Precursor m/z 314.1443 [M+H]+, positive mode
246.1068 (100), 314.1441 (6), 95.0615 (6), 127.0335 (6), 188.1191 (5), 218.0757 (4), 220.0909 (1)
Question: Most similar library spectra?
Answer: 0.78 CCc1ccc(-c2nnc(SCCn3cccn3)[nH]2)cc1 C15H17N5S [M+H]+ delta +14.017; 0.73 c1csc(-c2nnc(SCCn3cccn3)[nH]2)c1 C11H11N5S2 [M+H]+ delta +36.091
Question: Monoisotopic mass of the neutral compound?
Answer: 313.1361
Question: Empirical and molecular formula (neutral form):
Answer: C16H19N5S
Question: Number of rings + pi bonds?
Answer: 10
Question: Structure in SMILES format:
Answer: CCn1c(SCCn2ccnc2)nnc1-c1ccc(C)cc1
Question: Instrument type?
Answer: Bruker timsTOF Pro 2
Question: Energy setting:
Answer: 20 eV
Question: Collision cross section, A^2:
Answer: 179.5
